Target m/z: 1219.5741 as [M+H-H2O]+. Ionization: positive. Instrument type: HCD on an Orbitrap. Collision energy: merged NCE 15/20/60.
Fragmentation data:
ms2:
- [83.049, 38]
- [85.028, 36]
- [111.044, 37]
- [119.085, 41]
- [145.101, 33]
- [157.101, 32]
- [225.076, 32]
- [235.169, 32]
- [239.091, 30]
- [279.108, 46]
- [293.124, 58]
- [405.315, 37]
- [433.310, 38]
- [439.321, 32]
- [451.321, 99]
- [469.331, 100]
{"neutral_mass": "1236.5775", "precursor_ion": "C58H91O27+", "fragments": "293.124 C12H21O8+, 279.108 C11H19O8+, 111.044 C6H7O2+, 85.028 C4H5O2+, 83.049 C5H7O+", "formula": "C58H92O28", "rdbe": "13", "class": "Lipids and lipid-like molecules > Prenol lipids > Terpene glycosides", "np_class": "Terpenoids; Triterpenoids; Oleanane triterpenoids", "groups": "carboxylic acid, ester, alcohol, glycoside", "smiles": "CC1OC(OC2C(O)COC(OC3C(C)OC(OC4C(OC(=O)C56CCC(C)(C)CC5C5=CCC7C8(C)CC(O)C(OC9OC(C(=O)O)C(O)C(O)C9O)C(C)(CO)C8C(O)CC7(C)C5(C)CC6)OCC(O)C4O)C(O)C3O)C2O)C(O)C(O)C1O", "name": "Butyroside C"}
